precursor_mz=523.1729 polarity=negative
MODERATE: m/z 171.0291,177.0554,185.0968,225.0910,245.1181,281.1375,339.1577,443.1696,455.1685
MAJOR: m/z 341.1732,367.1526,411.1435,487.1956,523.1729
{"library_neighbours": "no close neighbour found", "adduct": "[M+Cl]-", "formula": "C26H32O9", "neutral_losses": "ClH (hydrogen chloride) to 487.1956", "class": "Lipids and lipid-like molecules > Steroids and steroid derivatives > Steroid lactones", "smiles": "C=C1CC2C3(C)C(=C(O)C(=O)C2(C)C2(C(=O)OC)C(=O)C(C)OC(=O)C12C)C(C)(C)C(=O)CC3O", "instrument": "Orbitrap ID-X, MSn scans merged into one pseudo-MS2", "collision_energy": "merged NCE 20/30/40/60"}
